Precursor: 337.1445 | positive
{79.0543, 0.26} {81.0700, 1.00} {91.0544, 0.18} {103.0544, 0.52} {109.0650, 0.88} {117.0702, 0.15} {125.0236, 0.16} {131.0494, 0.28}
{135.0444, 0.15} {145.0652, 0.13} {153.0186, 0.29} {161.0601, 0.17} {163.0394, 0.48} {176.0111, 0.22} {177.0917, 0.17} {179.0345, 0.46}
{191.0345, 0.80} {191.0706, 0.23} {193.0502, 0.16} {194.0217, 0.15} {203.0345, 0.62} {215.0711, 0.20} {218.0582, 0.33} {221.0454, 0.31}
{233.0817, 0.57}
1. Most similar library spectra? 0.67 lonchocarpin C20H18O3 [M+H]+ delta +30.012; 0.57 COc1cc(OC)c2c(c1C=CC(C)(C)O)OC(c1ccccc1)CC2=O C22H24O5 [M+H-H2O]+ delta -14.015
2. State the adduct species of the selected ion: [M+H]+
3. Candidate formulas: C11H21FN6O3S (-2.3 ppm), C13H22ClFN4O3 (+2.3 ppm), C21H20O4 (+3.2 ppm), C8H23Cl2FN8O (+4.9 ppm); 31 CHNOPSFCl formulas within 5 ppm
4. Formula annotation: C21H20O4
5. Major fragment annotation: 233.0817 C13H13O4+, 203.0345 C11H7O4+, 191.0345 C10H7O4+, 109.0650 C7H9O+, 81.0700 C6H9+
6. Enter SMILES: COc1cc2c(c3c1C(=O)CC(c1ccccc1)O3)C1C(O2)C1(C)C
7. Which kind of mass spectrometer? Orbitrap ID-X
8. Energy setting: NCE 60
